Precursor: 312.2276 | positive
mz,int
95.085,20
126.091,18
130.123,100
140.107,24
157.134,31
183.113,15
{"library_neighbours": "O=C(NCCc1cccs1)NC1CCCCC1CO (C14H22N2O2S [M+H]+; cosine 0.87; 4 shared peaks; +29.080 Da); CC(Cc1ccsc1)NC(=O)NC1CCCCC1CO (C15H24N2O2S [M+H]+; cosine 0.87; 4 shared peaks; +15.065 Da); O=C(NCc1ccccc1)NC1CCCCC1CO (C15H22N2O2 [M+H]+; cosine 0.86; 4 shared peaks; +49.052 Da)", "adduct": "[M+H]+", "neutral_mass": "311.2209", "formula": "C16H29N3O3", "precursor_ion": "C16H30N3O3+", "fragments": "157.134 C8H17N2O+; 140.107 C8H14NO+; 130.123 C7H16NO+; 126.091 C7H12NO+; 95.085 C7H11+", "smiles": "CNC(=O)C1CCC(NC(=O)NC2CCCCC2CO)CC1", "name": "4-({[2-(hydroxymethyl)cyclohexyl]carbamoyl}amino)-N-methylcyclohexane-1-carboxamide", "instrument": "Orbitrap ID-X", "collision_energy": "NCE 30"}
